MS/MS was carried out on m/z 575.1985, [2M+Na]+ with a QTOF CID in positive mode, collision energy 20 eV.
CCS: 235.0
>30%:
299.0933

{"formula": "C13H16N4OS", "precursor_ion": "C26H32N8NaO2S2+", "fragments": "299.0933 C13H16N4NaOS+", "rdbe": "8"}
